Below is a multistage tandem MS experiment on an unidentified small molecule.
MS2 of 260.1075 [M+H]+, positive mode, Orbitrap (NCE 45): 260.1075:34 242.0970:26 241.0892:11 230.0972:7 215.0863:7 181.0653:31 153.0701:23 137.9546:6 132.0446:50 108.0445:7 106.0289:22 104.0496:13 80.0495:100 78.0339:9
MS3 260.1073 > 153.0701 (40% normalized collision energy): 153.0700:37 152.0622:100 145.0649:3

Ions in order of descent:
C18H14NO+ -(C6H5NO)-> C12H9+
Question: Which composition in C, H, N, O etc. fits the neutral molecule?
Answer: C18H13NO
Question: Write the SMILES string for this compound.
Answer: O=C(C=Cc1ccc2ccccc2c1)c1cccnc1
